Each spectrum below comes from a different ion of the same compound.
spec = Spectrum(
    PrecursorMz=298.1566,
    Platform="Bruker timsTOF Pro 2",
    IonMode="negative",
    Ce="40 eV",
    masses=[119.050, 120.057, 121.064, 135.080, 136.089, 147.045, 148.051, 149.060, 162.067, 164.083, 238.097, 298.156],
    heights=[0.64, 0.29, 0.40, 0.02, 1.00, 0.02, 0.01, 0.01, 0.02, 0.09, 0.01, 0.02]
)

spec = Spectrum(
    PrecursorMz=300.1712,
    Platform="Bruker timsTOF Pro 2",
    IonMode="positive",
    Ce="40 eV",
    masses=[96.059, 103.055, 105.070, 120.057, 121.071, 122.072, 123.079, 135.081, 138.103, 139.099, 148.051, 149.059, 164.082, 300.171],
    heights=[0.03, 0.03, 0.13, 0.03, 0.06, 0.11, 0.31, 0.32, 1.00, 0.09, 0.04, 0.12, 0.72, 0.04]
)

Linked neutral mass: 299.1639 from 298.1566 as [M-H]-; 299.1639 from 300.1712 as [M+H]+
- Determine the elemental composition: C17H21N3O2
- Major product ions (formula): from the [M-H]- precursor, 164.083 C8H10N3O-; 136.089 C7H10N3-; 120.057 C6H6N3-; 119.050 C8H7O-
- Write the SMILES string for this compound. COc1cccc(C(C)C(=O)Nc2cnc(C(C)C)nc2)c1
